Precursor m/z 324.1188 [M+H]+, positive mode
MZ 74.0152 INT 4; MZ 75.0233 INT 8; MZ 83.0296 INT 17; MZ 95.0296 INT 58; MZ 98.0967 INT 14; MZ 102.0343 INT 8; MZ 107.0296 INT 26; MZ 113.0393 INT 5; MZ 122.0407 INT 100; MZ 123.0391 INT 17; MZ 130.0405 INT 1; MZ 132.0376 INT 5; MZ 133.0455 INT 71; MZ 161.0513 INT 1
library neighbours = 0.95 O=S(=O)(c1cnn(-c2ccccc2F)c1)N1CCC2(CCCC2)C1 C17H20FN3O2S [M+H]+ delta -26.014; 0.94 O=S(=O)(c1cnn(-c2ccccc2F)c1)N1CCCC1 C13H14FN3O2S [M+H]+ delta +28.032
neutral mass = 323.1104
candidate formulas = C15H18FN3O2S (+3.6 ppm), C20H18FNS (-8.9 ppm), C7H17ClF3N7O2 (+9.6 ppm); 57 CHNOPSFCl formulas within 10 ppm
formula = C15H18FN3O2S
fragments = 98.0967 C6H12N+, 95.0296 C6H4F+, 75.0233 C6H3+
rdbe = 8
groups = sulfonamide; benzene ring; pyrrolidine; pyrazole; aryl fluoride
smiles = CCC1CCN(S(=O)(=O)c2cnn(-c3ccccc3F)c2)C1
name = 4-[(3-ethylpyrrolidin-1-yl)sulfonyl]-1-(2-fluorophenyl)-1H-pyrazole
instrument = Bruker timsTOF Pro 2
collision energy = 60 eV
